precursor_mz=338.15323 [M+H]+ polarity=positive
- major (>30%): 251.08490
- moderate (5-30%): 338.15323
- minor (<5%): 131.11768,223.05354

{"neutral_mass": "337.1460", "formula": "C16H23N3O3S", "precursor_ion": "C16H24N3O3S+", "fragments": "251.08490 C12H15N2O2S+", "neutral_losses": "C4H9NO (morpholine) to 251.08490", "rdbe": "7", "groups": "ester; tertiary amine; aniline nitrogen; benzene ring; morpholine", "name": "ethyl 4-({[2-(morpholin-4-yl)ethyl]carbamothioyl}amino)benzoate", "smiles": "CCOC(=O)c1ccc(NC(=S)NCCN2CCOCC2)cc1", "instrument": "Orbitrap ID-X", "collision_energy": "NCE 20%"}
